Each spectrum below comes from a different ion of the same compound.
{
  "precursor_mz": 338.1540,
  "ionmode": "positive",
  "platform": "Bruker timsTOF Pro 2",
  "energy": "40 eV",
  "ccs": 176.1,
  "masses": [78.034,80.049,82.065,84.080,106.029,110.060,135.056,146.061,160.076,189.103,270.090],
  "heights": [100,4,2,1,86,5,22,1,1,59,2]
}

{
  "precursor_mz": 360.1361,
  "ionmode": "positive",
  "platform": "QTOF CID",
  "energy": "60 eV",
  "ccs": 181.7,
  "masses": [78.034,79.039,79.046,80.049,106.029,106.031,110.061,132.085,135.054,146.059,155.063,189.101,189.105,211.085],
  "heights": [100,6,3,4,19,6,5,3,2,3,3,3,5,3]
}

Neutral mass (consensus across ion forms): 337.1467 from 338.1540 as [M+H]+, 337.1469 from 360.1361 as [M+Na]+
Provide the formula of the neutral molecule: C16H23N3O3S
Product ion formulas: from the [M+Na]+ precursor, 189.105 C8H17N2OS+, 110.061 C6H8NO+, 106.031 C3H8NOS+, 106.029 C6H4NO+, 78.034 C5H4N+
Structure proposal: O=C(c1ccccn1)N1CCCC(S(=O)(=O)NC2CCCC2)C1
